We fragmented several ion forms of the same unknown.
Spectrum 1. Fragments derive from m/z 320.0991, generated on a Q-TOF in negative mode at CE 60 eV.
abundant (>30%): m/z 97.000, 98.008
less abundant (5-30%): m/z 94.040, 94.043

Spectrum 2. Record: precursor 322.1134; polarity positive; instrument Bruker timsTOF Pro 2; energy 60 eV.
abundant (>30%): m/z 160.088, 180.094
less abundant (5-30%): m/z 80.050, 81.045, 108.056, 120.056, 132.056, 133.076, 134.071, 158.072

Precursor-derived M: 321.1064 from 320.0991 as [M-H]-; 321.1061 from 322.1134 as [M+H]+.
1. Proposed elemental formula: C14H16FN5OS
2. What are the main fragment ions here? from the [M-H]- precursor, 94.040 C4H4N3-
3. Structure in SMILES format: O=C(NCC1CC(F)CN1c1cccnn1)Nc1ccsc1
